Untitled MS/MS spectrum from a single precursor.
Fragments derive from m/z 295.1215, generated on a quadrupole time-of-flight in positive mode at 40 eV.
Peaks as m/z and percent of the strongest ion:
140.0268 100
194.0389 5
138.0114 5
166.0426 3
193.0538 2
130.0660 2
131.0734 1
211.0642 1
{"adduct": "[M+H]+", "formula": "C15H19ClN2O2", "smiles": "CCCCC(=O)NC1CCN(c2ccccc2Cl)C1=O"}
